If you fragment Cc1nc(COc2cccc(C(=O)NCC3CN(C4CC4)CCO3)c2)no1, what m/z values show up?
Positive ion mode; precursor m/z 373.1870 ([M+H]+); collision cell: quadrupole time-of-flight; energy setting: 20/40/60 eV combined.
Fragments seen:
92.026(0.06) 92.050(0.04) 93.033(0.03) 106.029(0.05) 119.061(0.06) 120.045(0.06) 126.092(0.03) 130.030(0.03) 140.108(0.18) 147.056(0.08) 217.061(0.88) 373.188(1.00)
